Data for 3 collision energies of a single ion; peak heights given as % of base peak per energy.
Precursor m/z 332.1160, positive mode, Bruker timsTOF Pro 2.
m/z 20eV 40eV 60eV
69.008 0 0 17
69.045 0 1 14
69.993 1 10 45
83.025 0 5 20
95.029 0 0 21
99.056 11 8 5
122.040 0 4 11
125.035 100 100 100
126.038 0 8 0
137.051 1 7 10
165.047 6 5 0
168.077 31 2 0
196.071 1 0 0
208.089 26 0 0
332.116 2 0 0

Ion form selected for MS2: [M+H]+. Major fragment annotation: 208.089 C10H11FN3O+, 168.077 C7H10N3O2+, 125.035 C5H5N2O2+, 99.056 C4H7N2O+, 95.029 C6H4F+, 69.045 C3H5N2+, 69.008 C2HN2O+. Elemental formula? C15H14FN5O3. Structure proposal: Cc1cc(NC(=O)NC(C)c2nc(-c3ccc(F)cc3)no2)no1.
